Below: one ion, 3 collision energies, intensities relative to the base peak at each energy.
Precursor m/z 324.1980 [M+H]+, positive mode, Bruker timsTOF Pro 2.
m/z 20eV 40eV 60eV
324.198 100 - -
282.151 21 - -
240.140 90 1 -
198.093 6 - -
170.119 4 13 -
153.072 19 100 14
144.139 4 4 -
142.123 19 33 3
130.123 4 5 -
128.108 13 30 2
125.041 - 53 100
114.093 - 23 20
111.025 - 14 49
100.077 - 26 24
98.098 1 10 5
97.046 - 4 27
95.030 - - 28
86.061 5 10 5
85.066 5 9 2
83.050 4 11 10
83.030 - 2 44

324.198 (C18H27FNO3+) rules the low-energy spectrum, and 125.041 (C7H6FO+) rules the high-energy one.
{"fragments": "282.151 C15H21FNO3+, 240.140 C13H19FNO2+, 170.119 C9H16NO2+, 153.072 C9H10FO+, 142.123 C8H16NO+, 128.108 C7H14NO+, 125.041 C7H6FO+, 114.093 C6H12NO+", "formula": "C18H26FNO3", "smiles": "CCC(Oc1ccccc1F)C(=O)N(C(C)C)C1CCOCC1"}
